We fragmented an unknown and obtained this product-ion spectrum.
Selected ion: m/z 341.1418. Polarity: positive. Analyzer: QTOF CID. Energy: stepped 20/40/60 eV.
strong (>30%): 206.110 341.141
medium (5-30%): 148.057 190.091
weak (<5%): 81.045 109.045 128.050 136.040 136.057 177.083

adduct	[M+H]+
neutral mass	340.1336
precursor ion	C18H18FN4O2+
fragments	206.110 C11H13FN3+, 190.091 C11H11FN2+, 136.057 C8H7FN+, 81.045 C4H5N2+
formula	C18H17FN4O2
rdbe	12
groups	amide, benzene ring, pyridine, imidazole, aryl fluoride
smiles	Cc1ccc(C(=O)NCc2ccc(-n3ccnc3C)c(F)c2)c(=O)[nH]1
